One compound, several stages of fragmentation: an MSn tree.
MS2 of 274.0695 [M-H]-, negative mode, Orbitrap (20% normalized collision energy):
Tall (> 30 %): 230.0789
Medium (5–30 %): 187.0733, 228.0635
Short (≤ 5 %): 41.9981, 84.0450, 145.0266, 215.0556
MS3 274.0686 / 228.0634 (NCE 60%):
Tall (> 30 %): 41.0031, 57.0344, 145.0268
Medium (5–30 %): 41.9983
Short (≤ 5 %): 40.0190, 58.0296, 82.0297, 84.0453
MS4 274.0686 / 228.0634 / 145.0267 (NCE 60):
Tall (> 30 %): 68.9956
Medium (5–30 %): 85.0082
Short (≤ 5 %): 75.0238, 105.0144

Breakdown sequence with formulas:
C12H11F3NO3-, minus CH2O2 gives C11H9F3NO-, minus C4H5NO gives C7H4F3-
Question: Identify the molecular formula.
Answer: C12H12F3NO3
Question: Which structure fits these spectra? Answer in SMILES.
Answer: CC(=O)NC(C)(C(=O)O)c1cccc(C(F)(F)F)c1
